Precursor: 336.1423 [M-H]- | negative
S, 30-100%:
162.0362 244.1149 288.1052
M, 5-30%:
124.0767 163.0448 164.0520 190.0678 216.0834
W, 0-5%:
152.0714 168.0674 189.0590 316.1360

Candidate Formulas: C18H21F2NO3 (+1.9 ppm), C14H28NO4PS (+5.7 ppm), C11H24N5O5P (-5.7 ppm), C17H23NO6 (-8.8 ppm); 39 CHNOPSFCl formulas within 10 ppm
Formula: C18H21F2NO3
Smiles: O=C(O)C1CCC(NC(=O)C2(c3c(F)cccc3F)CCC2)CC1
Instrument: Bruker timsTOF Pro 2
Collision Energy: 40 eV
Ccs: 177.0
